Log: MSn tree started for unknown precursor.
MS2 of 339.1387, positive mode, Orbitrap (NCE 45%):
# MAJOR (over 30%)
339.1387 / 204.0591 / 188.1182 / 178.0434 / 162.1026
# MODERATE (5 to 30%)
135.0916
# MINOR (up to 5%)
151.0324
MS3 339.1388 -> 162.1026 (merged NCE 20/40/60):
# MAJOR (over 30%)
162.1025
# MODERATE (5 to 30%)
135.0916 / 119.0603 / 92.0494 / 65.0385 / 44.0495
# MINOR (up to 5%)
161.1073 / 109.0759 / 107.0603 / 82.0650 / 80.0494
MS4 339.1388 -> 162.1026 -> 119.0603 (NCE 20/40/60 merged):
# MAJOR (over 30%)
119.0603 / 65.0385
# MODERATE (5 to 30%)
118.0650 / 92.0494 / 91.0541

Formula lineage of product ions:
C17H19N6S+ -(C8H7N3S)-> C9H12N3+ -(C2H5N)-> C7H7N2+
Precursor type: [M+H]+
Provide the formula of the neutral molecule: C17H18N6S
Top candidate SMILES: c1cc2sc(N3CCN(c4ncnc5c4CCC5)CC3)nc2cn1
